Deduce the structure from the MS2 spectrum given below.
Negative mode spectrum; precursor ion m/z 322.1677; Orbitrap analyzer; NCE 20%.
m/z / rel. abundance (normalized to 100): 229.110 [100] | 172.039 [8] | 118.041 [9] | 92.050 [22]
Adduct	[M-H]-
Formula	C18H21N5O
Smiles	CC(C)CC(NC(=O)Nc1ccccc1)c1nnc2ccccn12
